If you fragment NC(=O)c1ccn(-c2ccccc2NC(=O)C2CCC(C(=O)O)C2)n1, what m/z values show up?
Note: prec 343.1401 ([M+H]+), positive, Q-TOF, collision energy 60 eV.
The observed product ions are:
+++ (30-100%): 131.0614 141.0456 [C9H5N2+] 158.0716 [C9H8N3+] 186.0679 [C10H8N3O+]
++ (5-30%): 67.0545 [C5H7+] 104.0496 [C7H6N+] 119.0610 142.0552 [C9H6N2+] 157.0651 [C11H9O+]
+ (0-5%): 77.0387 [C6H5+]
